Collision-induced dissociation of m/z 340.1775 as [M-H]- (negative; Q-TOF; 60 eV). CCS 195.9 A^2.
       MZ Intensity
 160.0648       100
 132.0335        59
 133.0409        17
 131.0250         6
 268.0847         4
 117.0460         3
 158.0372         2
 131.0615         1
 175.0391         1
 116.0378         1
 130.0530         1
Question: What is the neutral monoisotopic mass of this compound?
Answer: 341.1852
Question: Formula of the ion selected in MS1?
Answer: C18H22N5O2-
Question: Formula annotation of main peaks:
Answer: 268.0847 C13H10N5O2-; 133.0409 C7H5N2O-; 131.0250 C7H3N2O-
Question: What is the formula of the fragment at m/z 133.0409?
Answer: C7H5N2O-
Question: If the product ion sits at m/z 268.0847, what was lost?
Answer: C5H12
Question: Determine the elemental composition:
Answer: C18H23N5O2
Question: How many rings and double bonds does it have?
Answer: 10
Question: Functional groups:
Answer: amide; benzene ring; imidazole; pyrazole
Question: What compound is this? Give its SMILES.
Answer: CCn1c(=O)[nH]c2ccc(C(=O)NC(c3cnn(C)c3)C(C)C)cc21
